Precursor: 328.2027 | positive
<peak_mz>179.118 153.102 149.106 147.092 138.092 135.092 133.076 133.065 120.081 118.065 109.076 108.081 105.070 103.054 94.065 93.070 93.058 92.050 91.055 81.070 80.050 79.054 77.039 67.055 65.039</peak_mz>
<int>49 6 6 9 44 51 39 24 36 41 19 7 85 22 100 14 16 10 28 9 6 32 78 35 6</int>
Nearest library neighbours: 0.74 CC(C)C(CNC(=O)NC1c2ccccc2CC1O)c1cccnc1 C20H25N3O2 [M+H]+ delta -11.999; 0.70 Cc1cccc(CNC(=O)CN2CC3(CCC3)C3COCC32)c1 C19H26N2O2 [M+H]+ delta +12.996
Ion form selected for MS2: [M+H]+
Anyone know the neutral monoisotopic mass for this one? 327.1947
Formula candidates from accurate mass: C19H25N3O2 (+2.3 ppm), C17H30NO3P (-2.8 ppm), C18H30ClNO2 (-3.3 ppm), C13H27F2N3O4 (-4.7 ppm), C16H26F5N (-9.5 ppm); 27 CHNOPSFCl formulas within 10 ppm
What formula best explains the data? C19H25N3O2
Interpreted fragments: 135.092 C8H11N2+; 105.070 C8H9+; 77.039 C6H5+
Putative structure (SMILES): Cc1cccc(C)c1C(=O)NC1CCc2c(nc(C)n2CCO)C1
Structure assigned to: N-[1-(2-hydroxyethyl)-2-methyl-4,5,6,7-tetrahydro-1H-1,3-benzodiazol-5-yl]-2,6-dimethylbenzamide
MS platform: Bruker timsTOF Pro 2
Energy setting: 60 eV
Collision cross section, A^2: 179.7
